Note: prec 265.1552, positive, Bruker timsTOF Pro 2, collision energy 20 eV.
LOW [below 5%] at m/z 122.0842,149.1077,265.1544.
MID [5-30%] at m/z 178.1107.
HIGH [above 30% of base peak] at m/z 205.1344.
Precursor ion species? [M+H]+
Molecular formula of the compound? C14H20N2O3
Structure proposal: CCC(=O)Nc1cccc(NC(C)C(=O)OC)c1C
Known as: methyl 2-[(2-methyl-3-propanamidophenyl)amino]propanoate
